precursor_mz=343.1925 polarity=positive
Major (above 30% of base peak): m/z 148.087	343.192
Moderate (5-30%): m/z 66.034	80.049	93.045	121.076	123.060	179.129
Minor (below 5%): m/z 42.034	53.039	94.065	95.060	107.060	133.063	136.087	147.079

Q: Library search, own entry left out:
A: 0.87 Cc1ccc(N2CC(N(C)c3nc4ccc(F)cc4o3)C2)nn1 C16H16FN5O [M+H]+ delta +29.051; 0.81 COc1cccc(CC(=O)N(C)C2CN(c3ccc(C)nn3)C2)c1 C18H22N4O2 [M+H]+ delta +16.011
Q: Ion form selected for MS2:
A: [M+H]+
Q: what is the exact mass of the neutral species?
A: 342.1856
Q: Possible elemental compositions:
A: C9H21F3N10O (+0.1 ppm), C19H23FN4O (-1.1 ppm), C16H32F2OS2 (-3.0 ppm), C21H27ClN2 (-3.1 ppm), C10H26N6O7 (-3.1 ppm); 21 CHNOPSFCl formulas within 5 ppm
Q: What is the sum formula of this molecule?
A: C19H23FN4O
Q: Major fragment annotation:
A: 148.087 C8H10N3+, 123.060 C8H8F+, 66.034 C4H4N+
Q: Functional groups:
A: amide; benzene ring; aryl fluoride
Q: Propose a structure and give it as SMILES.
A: Cc1ccc(N2CC(N(C)C(=O)CCc3ccc(F)c(C)c3)C2)nn1
Q: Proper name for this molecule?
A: 3-(4-fluoro-3-methylphenyl)-N-methyl-N-[1-(6-methylpyridazin-3-yl)azetidin-3-yl]propanamide
Q: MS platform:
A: Orbitrap ID-X, MSn scans merged into one pseudo-MS2
Q: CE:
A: NCE 20/40/45/60 merged
